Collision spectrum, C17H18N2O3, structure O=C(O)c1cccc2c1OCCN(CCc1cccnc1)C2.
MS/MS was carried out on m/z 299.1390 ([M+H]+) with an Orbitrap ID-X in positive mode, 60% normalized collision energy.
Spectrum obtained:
LARGE: 56.0494 105.0334 106.0650 133.0284 151.0390
MEDIUM: 77.0385 79.0541 93.0572 95.0491 96.0443 135.0440 206.0814
